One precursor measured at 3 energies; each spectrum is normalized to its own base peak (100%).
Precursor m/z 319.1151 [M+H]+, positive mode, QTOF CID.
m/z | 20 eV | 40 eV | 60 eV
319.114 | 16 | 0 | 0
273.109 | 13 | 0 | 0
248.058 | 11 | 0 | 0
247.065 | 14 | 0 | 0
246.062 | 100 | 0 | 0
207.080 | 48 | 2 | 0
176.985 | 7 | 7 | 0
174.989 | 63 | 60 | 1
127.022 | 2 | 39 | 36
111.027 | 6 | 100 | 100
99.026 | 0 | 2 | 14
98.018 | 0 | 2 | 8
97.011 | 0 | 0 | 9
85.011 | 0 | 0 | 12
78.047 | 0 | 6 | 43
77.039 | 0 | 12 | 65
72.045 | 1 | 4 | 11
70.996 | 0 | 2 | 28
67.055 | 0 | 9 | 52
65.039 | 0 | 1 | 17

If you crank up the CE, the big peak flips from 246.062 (C10H16NO2S2+) to 111.027 (C6H7S+).
fragments	273.109 C12H21N2OS2+; 246.062 C10H16NO2S2+; 207.080 C7H15N2O3S+; 174.989 C6H7O2S2+; 111.027 C6H7S+; 99.026 C5H7S+; 72.045 C3H6NO+; 67.055 C5H7+
formula	C13H22N2O3S2
smiles	c1(C)sc(C)cc1S(=O)(=O)NC(C(=O)N(C)C)C(C)C
